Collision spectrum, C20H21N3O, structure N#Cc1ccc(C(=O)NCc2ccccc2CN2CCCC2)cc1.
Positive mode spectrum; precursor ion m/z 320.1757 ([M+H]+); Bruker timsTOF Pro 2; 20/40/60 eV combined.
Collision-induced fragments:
- HIGH: 102.034 [C7H4N+] / 130.029 [C8H4NO+] / 320.177 [C20H22N3O+]
- MID: 105.070 [C8H9+] / 118.066 [C8H8N+] / 249.103 [C16H13N2O+]
- LOW: 72.081 [C4H10N+] / 75.023 [C6H3+] / 174.128 [C12H16N+]
